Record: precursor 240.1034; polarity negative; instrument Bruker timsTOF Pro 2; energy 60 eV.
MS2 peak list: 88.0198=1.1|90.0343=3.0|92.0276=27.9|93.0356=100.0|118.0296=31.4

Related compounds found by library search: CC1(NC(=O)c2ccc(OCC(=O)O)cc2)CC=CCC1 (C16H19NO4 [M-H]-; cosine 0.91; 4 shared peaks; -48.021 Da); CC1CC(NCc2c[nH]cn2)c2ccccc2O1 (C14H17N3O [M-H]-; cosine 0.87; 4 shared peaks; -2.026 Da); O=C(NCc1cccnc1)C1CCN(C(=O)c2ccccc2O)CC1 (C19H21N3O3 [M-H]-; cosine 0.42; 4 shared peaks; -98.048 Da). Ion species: [M-H]-. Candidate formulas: C15H15NO2 (+1.6 ppm), C10H16ClN5 (+5.2 ppm), C9H17F2NO4 (-7.8 ppm), C7H20ClN5S (-8.8 ppm); 14 CHNOPSFCl formulas within 10 ppm. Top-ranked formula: C15H15NO2. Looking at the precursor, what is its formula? C15H14NO2-. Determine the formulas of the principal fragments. 118.0296 C7H4NO-; 93.0356 C6H5O-; 92.0276 C6H4O-; 90.0343 C6H4N-. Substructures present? amide; phenol; benzene ring. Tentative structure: Cc1ccc(CNC(=O)c2cccc(O)c2)cc1. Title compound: 3-hydroxy-N-[(4-methylphenyl)methyl]benzamide.
